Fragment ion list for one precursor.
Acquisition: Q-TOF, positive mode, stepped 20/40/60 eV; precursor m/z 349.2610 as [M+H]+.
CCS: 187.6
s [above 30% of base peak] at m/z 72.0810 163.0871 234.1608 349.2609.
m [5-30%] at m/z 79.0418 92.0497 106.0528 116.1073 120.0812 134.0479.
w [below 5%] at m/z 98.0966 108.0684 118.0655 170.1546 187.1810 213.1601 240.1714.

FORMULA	C19H32N4O2
SMILES	CC(C)(CNC(=O)NC(CC)c1ccncc1)N1CC(C)OC(C)C1
NAME	3-[2-(2,6-dimethylmorpholin-4-yl)-2-methylpropyl]-1-[1-(pyridin-4-yl)propyl]urea
